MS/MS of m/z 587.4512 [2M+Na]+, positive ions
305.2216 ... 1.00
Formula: C16H30N2O2
Instrument: Bruker timsTOF Pro 2
Collision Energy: 60 eV
Ccs: 258.8
